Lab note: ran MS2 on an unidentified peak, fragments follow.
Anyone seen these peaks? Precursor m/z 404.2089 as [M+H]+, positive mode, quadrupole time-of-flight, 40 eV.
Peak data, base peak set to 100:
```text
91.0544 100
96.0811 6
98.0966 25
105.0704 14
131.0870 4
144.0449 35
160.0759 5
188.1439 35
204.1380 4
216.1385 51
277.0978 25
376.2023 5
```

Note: [M+H]+ assumed; M = 404.2089 - 1.0073 = 403.2016 Da.
80 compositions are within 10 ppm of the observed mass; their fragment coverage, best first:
C23H25N5O2 +2.0 ppm, 100%
C20H29ClF3N3 +3.5 ppm, 100%
C18H26ClN9 +4.1 ppm, 100%
C23H25N5O2 and C18H26ClN9 tie on the fragments. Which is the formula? C23H25N5O2 (+2.0 ppm, RDBE 14).
Peak-by-peak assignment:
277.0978 C17H13N2O2+, loss of C6H13N3
216.1385 C14H18NO+, loss of C9H8N4O
204.1380 C13H18NO+, loss of C10H8N4O
188.1439 C13H18N+, loss of C10H8N4O2
160.0759 C10H10NO+, loss of C13H16N4O
144.0449 C9H6NO+, loss of C14H20N4O
98.0966 C6H12N+, loss of C17H14N4O2
96.0811 C6H10N+, loss of C17H16N4O2
91.0544 C7H7+, loss of C16H19N5O2; benzyl/tropylium
Fragment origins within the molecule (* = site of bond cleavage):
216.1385 *Cc1ccc(C(=O)N2CCCCCC2)cc1
204.1380 *c1ccc(C(=O)N2CCCCCC2)cc1
98.0966 *N1CCCCCC1
96.0811 *N1CCCCCC1
Output: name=N-{[4-(azepane-1-carbonyl)phenyl]methyl}-4-(1H-1,2,3-triazol-1-yl)benzamide; formula=C23H25N5O2; smiles=N(Cc1ccc(C(=O)N2CCCCCC2)cc1)C(=O)c1ccc(-n2ccnn2)cc1
